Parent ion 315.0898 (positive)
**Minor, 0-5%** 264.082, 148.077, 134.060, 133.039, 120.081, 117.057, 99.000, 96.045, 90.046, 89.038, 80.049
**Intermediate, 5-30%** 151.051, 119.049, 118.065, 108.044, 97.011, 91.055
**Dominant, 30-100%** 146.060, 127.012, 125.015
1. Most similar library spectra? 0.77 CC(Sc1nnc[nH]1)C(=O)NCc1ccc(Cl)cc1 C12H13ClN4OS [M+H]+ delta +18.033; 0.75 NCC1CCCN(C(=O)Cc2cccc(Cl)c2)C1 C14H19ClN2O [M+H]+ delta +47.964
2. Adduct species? [M+H-NH3]+
3. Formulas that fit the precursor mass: C17H18ClN3O2 (+1.0 ppm), C12H23F2NO3S2 (+1.0 ppm), C16H18N3O3P (+1.5 ppm), C11H19F2NO8 (+3.6 ppm), C9H23Cl2N7S (-6.6 ppm); 59 CHNOPSFCl formulas within 10 ppm
4. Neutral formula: C17H18ClN3O2
5. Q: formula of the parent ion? C17H16ClN2O2+
6. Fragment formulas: 146.060 C9H8NO+, 125.015 C7H6Cl+, 91.055 C7H7+
7. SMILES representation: Cc1cccc(NCC(=O)NCc2cccc(Cl)c2)c1C(N)=O
8. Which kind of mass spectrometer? Bruker timsTOF Pro 2
9. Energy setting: 40 eV
10. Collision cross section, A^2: 176.2
